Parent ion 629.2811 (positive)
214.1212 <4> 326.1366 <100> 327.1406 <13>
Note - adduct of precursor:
[2M+Na]+
Neutral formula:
C17H21NO4
Which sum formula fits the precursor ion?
C34H42N2NaO8+
Can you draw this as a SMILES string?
O=C(O)C1CC1C(=O)NCC1(c2ccccc2)CCOCC1
Which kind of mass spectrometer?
Bruker timsTOF Pro 2
Collision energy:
40 eV
Collision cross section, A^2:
240.1
